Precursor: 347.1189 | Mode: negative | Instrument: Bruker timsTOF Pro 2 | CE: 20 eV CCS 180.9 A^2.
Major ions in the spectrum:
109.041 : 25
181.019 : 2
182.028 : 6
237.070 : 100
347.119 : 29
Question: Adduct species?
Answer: [M-H]-
Question: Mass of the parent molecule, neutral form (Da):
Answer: 348.1256
Question: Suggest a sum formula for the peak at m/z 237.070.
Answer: C11H13N2O2S-
Question: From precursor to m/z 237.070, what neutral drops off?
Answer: C5H6N2O
Question: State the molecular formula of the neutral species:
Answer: C16H20N4O3S
Question: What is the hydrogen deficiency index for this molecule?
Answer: 9
Question: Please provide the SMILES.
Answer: Cc1c(NCc2noc(C3CC3)n2)cccc1S(=O)(=O)NC1CC1
Question: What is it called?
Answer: N-cyclopropyl-3-{[(5-cyclopropyl-1,2,4-oxadiazol-3-yl)methyl]amino}-2-methylbenzene-1-sulfonamide
